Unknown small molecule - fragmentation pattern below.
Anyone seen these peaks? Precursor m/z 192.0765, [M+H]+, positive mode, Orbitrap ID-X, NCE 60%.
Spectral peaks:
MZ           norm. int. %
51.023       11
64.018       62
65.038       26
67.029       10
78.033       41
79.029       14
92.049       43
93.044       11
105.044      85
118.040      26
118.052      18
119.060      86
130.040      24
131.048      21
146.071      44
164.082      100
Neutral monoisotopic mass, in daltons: 191.0695. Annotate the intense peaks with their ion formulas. 164.082 C8H10N3O+, 146.071 C8H8N3+, 118.040 C6H4N3+. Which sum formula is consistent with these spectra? C9H9N3O2. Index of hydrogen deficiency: 7. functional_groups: carboxylic acid; pyridine; pyrazole. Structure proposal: Cc1nn(C)c2nc(C(=O)O)ccc12. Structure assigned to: 1,3-dimethyl-1H-pyrazolo[3,4-b]pyridine-6-carboxylic acid.
